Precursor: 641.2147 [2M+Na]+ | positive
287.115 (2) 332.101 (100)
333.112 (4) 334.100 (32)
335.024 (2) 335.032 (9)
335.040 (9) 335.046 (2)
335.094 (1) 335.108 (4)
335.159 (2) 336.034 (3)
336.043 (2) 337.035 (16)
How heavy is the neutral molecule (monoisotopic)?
309.1132
Which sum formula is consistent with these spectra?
C16H20ClNO3
Give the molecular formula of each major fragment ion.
332.101 C16H20ClNNaO3+
Which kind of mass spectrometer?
Bruker timsTOF Pro 2
Which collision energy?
20 eV
CCS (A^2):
235.3
